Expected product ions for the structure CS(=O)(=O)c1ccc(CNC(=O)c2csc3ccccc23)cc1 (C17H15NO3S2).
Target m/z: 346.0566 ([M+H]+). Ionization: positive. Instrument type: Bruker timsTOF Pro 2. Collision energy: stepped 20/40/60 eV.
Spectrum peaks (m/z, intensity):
77.0390 (12), 107.0494 (100), 135.0265 (6), 161.0060 (17), 169.0321 (13), 250.0451 (4), 329.0304 (8), 346.0570 (54)
Collision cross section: 187.3
